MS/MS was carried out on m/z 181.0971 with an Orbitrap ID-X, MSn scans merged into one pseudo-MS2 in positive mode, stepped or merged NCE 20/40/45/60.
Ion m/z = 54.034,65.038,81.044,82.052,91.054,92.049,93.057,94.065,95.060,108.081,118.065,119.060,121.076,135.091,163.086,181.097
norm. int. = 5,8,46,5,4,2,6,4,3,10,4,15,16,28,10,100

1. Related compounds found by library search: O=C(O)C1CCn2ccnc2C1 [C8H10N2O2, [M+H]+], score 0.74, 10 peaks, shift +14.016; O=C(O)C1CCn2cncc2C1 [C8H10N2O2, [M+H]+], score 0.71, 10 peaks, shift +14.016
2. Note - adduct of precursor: [M+H]+
3. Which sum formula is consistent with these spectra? C9H12N2O2
4. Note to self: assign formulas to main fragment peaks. 135.091 C8H11N2+, 121.076 C7H9N2+, 81.044 C4H5N2+
5. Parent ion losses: CH2O2 (formic acid (or H2O + CO)) to 135.091; C2H4O2 (acetic acid) to 121.076
6. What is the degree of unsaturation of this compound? 5
7. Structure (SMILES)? O=C(O)CC1CCn2cncc2C1
